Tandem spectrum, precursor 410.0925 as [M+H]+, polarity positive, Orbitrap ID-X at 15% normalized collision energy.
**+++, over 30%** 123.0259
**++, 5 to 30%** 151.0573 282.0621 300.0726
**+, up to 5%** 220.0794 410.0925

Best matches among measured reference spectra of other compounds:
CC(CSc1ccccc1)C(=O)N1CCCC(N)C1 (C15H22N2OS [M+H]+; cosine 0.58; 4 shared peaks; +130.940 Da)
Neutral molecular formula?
C19H23NO3S3
2D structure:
O=C(N1CCC(c2cccs2)S(=O)(=O)CC1)C1(c2cccs2)CCCC1
